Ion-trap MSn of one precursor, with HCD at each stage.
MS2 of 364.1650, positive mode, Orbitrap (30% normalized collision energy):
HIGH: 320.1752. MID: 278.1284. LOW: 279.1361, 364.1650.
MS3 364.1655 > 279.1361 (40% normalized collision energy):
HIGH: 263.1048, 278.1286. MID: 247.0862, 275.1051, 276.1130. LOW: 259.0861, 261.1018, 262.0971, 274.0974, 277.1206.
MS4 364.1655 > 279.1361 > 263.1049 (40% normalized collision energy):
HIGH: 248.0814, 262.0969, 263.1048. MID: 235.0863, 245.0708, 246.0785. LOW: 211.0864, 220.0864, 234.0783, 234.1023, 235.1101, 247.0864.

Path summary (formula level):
C21H22N3O3+ -(C4H5O2)-> C17H17N3O+ -(CH4)-> C16H13N3O+
adduct	[M+H]+
formula	C21H21N3O3
class	Quinolines and derivatives / Quinoline carboxylic acids
name	Ozenoxacin
smiles	CNc1ncc(-c2ccc3c(=O)c(C(=O)O)cn(C4CC4)c3c2C)cc1C
